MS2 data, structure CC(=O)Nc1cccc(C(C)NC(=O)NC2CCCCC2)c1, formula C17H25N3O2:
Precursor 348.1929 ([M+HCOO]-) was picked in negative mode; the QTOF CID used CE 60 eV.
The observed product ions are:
Intense:
118.0665 [C8H8N-] 135.0928 [C8H11N2-] 160.0777 [C10H10NO-] 177.1026 [C10H13N2O-]
Moderate:
92.0499 [C6H6N-] 119.0615 134.0598 [C8H8NO-] 161.0723 [C9H9N2O-]
Faint:
118.0297 [C7H4NO-] 119.0752 [C8H9N-]
